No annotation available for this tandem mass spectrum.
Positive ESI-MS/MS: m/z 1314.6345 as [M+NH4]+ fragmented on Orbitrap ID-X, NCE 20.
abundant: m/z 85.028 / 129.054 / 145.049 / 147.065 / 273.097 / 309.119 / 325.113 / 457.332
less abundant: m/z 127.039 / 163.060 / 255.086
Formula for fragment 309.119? C12H21O9+
Product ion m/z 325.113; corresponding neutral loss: C48H79NO20
Molecular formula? C60H96O30
Sum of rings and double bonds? 13
Chemotaxonomic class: Lipids and lipid-like molecules > Prenol lipids > Terpene glycosides
What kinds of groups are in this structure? carboxylic acid; ester; alcohol; glycoside
Best-matching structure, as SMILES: CC1OC(OC2C(CO)OC(OCC3OC(OC(=O)C45CCC(C)(C)CC4C4=CCC6C7(C)CC(O)C(OC8OC(CO)C(O)C(O)C8O)C(C)(C(=O)O)C7CCC6(C)C4(C)CC5)C(OC4OC(CO)C(O)C(O)C4O)C(O)C3O)C(O)C2O)C(O)C(O)C1O
